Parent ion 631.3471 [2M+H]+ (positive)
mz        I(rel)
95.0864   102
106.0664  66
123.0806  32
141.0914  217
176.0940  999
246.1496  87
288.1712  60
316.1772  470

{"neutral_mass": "315.1695", "formula": "C16H21N5O2", "fragments": "316.1772 C16H22N5O2+, 246.1496 C15H20NO2+, 176.0940 C8H10N5+, 141.0914 C8H13O2+, 95.0864 C7H11+", "groups": "amide, benzene ring", "smiles": "O=C(CCC1CCOCC1)Nc1ccc(Cc2nnn[nH]2)cc1", "instrument": "Bruker timsTOF Pro 2", "collision_energy": "40 eV", "ccs": "238.8"}
